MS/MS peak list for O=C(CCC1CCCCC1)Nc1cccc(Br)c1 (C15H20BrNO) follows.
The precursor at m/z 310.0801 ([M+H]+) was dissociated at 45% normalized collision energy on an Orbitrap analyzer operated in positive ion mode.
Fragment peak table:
TALL	93.057 [C6H7N+] 171.976 [C6H7BrN+]
MEDIUM	69.070 [C5H9+] 79.054 [C6H7+] 93.070 [C7H9+] 121.101 [C9H13+]
SHORT	67.054 [C5H7+] 95.085 [C7H11+] 310.080 [C15H21BrNO+]
